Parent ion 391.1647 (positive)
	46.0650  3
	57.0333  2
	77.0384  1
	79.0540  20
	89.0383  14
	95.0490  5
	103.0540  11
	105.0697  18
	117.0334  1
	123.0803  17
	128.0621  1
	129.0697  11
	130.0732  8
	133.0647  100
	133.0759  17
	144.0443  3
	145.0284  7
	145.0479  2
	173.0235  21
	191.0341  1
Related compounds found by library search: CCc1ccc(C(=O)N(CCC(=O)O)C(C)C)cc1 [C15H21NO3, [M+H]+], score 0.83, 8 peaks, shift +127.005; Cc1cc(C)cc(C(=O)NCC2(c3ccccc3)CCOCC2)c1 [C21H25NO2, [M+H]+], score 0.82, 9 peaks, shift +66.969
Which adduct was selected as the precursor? [M+H]+
Determine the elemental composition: C23H22N2O4
Assigned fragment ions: 173.0235 C10H5O3+, 133.0647 C9H9O+, 105.0697 C8H9+, 89.0383 C7H5+, 79.0540 C6H7+
Connectivity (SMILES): CCc1ccc(C(=O)N2CCN(C(=O)c3coc(=O)c4ccccc34)CC2)cc1
Which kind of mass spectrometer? Orbitrap ID-X
Which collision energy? NCE 60
